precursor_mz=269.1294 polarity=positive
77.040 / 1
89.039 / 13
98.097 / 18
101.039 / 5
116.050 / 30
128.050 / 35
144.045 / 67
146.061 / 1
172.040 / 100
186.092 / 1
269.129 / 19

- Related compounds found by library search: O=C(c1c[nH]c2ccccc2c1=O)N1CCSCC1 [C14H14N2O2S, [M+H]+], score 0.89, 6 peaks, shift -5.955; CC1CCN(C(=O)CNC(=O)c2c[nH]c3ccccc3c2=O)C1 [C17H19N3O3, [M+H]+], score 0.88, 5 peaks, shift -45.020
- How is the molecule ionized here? [M+H]+
- Monoisotopic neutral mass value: 268.1212
- Formulas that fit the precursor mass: C15H21ClO2 (-3.3 ppm), C16H16N2O2 (+3.5 ppm), C10H18F2N2O4 (-5.0 ppm), C11H22FO4P (-6.9 ppm), C12H22ClFO3 (-7.6 ppm); 20 CHNOPSFCl formulas within 10 ppm
- Give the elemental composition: C16H16N2O2
- Predicted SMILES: C=CCN(CC=C)C(=O)c1c(O)cnc2ccccc12
- MS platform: Bruker timsTOF Pro 2
- CE: stepped 20/40/60 eV
- CCS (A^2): 159.2
